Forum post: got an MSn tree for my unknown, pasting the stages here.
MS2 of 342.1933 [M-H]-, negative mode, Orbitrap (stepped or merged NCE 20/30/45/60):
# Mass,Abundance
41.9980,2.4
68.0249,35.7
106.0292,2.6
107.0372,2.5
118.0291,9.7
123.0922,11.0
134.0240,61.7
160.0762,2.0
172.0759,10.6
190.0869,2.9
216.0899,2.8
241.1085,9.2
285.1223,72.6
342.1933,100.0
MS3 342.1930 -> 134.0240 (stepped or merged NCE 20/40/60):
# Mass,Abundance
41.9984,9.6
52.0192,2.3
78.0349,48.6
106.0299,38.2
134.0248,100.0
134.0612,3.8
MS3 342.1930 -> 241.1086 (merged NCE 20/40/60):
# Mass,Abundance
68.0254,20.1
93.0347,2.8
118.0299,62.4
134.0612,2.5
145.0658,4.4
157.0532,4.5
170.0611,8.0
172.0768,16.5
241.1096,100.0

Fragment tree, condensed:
C18H24N5O2- -(C11H20N4)-> C7H4NO2-
C18H24N5O2- -(C5H11NO)-> C13H13N4O-
Formula: C18H25N5O2
Smiles: CCCCOc1ccc(NC(=O)N2CCC(n3ccnn3)CC2)cc1
